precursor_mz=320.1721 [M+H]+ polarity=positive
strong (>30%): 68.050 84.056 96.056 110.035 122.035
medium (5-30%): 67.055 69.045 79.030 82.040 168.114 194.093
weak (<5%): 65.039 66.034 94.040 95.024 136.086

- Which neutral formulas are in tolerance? C15H21N5O3 (+1.2 ppm), C13H23F2N5S (+1.9 ppm), C13H26N3O4P (-4.0 ppm), C10H21F4N5O2 (+5.3 ppm), C12H25N5O3S (-9.4 ppm); 20 CHNOPSFCl formulas within 10 ppm
- Formula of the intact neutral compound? C15H21N5O3
- Deduce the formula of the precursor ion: C15H22N5O3+
- For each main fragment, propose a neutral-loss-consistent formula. 122.035 C5H4N3O+; 96.056 C4H6N3+; 84.056 C3H6N3+
- Which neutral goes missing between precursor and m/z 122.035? C10H18N2O2
- Can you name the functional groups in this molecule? urea; pyrazole
- Resolved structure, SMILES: n1(CC2CCOC2)nccc1NC(=O)NCc1c(C)noc1C
- Instrument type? Bruker timsTOF Pro 2
- Which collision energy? 60 eV
- CCS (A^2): 174.5
